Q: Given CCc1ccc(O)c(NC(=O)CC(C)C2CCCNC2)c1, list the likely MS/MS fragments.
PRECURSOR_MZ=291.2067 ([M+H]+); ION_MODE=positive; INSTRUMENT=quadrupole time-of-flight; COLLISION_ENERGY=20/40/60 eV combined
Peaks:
MINOR (0-5%): m/z 138.092 [C8H12NO+]; 136.077 [C8H10NO+]; 108.082 [C7H10N+]
INTERMEDIATE (5-30%): m/z 273.197 [C17H25N2O+]; 82.066 [C5H8N+]
DOMINANT (30-100%): m/z 110.097 [C7H12N+]; 154.124 [C9H16NO+]; 291.207 [C17H27N2O2+]
